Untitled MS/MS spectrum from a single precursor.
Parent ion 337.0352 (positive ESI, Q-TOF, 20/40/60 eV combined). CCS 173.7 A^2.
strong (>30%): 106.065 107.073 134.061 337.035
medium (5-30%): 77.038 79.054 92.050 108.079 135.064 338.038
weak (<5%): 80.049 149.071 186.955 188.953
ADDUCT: [M+H]+
NEUTRAL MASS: 336.0274
FORMULA: C15H14BrFN2O
SMILES: Cc1ccc(CC(=O)NCc2cc(F)ccc2Br)cn1
